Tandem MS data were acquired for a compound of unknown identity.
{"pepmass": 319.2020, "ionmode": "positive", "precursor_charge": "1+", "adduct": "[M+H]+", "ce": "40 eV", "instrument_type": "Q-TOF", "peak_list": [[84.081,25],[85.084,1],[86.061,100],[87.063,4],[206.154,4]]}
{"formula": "C18H26N2O3", "name": "3-[4-(2,5-dimethylphenoxy)piperidine-1-carbonyl]morpholine", "smiles": "Cc1ccc(C)c(OC2CCN(C(=O)C3COCCN3)CC2)c1"}
